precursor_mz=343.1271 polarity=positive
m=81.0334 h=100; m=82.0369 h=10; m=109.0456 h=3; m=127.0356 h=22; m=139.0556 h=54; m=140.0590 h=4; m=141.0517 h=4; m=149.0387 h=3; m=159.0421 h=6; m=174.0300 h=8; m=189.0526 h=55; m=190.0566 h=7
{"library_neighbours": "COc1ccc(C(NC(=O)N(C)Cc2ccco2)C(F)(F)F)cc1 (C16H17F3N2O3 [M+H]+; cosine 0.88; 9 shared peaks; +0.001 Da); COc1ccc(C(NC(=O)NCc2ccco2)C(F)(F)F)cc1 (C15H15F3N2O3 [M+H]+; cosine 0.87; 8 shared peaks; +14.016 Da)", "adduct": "[M+H]+", "formula": "C16H17F3N2O3", "fragments": "189.0526 C9H8F3O+; 159.0421 C8H6F3+; 139.0556 C8H8FO+; 81.0334 C5H5O+", "smiles": "COc1ccc(C(NC(=O)N(C)Cc2ccco2)C(F)F)cc1F", "instrument": "Bruker timsTOF Pro 2", "collision_energy": "40 eV", "ccs": "173.1"}
